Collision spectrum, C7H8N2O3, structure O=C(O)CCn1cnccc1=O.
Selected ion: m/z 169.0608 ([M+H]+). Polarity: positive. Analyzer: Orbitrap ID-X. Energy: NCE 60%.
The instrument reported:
70.028:100 43.018:16[C2H3O+] 73.028:14[C3H5O2+] 97.039:12[C4H5N2O+] 42.034:8 45.033:5[C2H5O+] 100.999:3
